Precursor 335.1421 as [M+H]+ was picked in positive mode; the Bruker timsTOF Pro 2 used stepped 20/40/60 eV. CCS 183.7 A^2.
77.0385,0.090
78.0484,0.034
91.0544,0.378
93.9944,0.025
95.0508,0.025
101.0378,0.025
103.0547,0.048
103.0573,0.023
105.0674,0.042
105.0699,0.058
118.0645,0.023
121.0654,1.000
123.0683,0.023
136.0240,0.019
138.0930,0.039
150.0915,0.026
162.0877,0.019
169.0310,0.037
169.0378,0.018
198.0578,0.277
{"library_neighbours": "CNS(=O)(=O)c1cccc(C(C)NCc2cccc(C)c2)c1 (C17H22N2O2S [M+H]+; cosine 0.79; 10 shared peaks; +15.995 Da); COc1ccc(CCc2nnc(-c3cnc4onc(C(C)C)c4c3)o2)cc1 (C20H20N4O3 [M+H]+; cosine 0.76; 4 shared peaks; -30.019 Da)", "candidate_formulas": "C15H24FO5P (+0.9 ppm), C17H22N2O3S (-0.9 ppm), C18H15FN6 (+1.8 ppm), C17H22F4S (-9.0 ppm); 63 CHNOPSFCl formulas within 10 ppm", "formula": "C17H22N2O3S", "fragments": "198.0578 C9H12NO2S+, 121.0654 C8H9O+, 91.0544 C7H7+", "diagnostic_ions": "91.0544 = benzyl/tropylium, 77.0385 = phenyl", "name": "3-(1-{[(3-methoxyphenyl)methyl]amino}ethyl)-N-methylbenzene-1-sulfonamide", "smiles": "CNS(=O)(=O)c1cccc(C(C)NCc2cccc(OC)c2)c1"}
